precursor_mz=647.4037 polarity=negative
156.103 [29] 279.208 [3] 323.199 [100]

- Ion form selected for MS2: [2M-H]-
- Which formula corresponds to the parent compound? C17H28N2O4
- Precursor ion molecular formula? C34H55N4O8-
- Assign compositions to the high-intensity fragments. 323.199 C17H27N2O4-, 156.103 C8H14NO2-
- Key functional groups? carboxylic acid; amide; lactam; piperidine
- Tentative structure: O=C(O)CCC1CCCCN1C(=O)CN1CCCCCCC1=O
- Instrument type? Bruker timsTOF Pro 2
- Which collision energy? stepped 20/40/60 eV
- Collision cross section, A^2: 253.1
